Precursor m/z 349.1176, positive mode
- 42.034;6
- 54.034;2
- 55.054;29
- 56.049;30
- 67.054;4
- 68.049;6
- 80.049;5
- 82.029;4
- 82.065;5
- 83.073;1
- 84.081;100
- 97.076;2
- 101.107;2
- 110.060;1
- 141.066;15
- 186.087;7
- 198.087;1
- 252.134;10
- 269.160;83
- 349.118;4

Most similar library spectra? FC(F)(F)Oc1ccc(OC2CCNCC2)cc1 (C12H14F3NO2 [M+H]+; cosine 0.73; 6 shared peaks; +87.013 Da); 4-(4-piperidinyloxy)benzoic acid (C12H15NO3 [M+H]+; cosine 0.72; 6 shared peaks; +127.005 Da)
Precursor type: [M+H]+
Formulas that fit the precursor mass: C12H20N4O6S (-0.1 ppm), C15H16F4N2O3 (+1.8 ppm), C15H25ClN2OS2 (+1.8 ppm), C12H21Cl2F3N4 (+2.3 ppm); 50 CHNOPSFCl formulas within 5 ppm
Provide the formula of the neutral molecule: C12H20N4O6S
Fragment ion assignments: 269.160 C12H21N4O3+; 84.081 C5H10N+; 56.049 C3H6N+
What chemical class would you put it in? Organic acids and derivatives > Carboxylic acids and derivatives
Structure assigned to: Relebactam
Any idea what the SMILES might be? O=C(NC1CCNCC1)C1CCC2CN1C(=O)N2OS(=O)(=O)O
MS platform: Orbitrap ID-X, MSn scans merged into one pseudo-MS2
Collision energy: NCE 15/20/40/60 merged
